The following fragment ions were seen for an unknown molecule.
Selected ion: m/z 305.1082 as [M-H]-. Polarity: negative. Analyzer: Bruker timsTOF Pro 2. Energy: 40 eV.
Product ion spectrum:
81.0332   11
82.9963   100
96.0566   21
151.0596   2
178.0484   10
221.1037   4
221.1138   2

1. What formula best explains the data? C14H18N4O2S
2. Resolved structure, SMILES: CC(C)C(NC(=O)c1cccs1)C(=O)Nc1ccn(C)n1
